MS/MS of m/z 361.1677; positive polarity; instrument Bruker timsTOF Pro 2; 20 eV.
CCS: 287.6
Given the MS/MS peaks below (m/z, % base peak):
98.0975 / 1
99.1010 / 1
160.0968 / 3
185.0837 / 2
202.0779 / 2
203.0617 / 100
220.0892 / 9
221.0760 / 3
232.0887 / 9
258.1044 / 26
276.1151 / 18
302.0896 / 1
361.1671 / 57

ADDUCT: [M+H]+
NEUTRAL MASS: 360.1598
PRECURSOR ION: C18H22FN4O3+
FRAGMENTS: 276.1151 C14H15FN3O2+, 258.1044 C14H13FN3O+, 232.0887 C12H11FN3O+, 220.0892 C11H11FN3O+, 203.0617 C11H8FN2O+
FORMULA: C18H21FN4O3
RDBE: 10
GROUPS: amide, carbamate, benzene ring, pyrazole, aryl fluoride
SMILES: C1C(OC(=O)NC(C)C)CN1C(=O)c1cc(C)n(-c2ccc(F)cc2)n1
